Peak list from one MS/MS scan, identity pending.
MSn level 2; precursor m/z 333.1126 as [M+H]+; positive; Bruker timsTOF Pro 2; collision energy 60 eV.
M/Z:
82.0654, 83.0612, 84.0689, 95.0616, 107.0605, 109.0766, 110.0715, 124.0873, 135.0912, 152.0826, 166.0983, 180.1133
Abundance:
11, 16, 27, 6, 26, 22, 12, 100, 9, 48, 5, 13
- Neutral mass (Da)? 332.1040
- Which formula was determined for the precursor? C16H18ClN4O2+
- Fragment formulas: 180.1133 C9H14N3O+, 152.0826 C7H10N3O+, 124.0873 C6H10N3+, 109.0766 C6H9N2+, 107.0605 C6H7N2+
- Predicted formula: C16H17ClN4O2
- Exam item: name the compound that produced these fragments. 2-(2-chloro-4-cyanophenoxy)-N-(1,3,5-trimethyl-1H-pyrazol-4-yl)propanamide
- Annotation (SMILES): c1(Cl)cc(C#N)ccc1OC(C)C(=O)Nc1c(C)nn(C)c1C
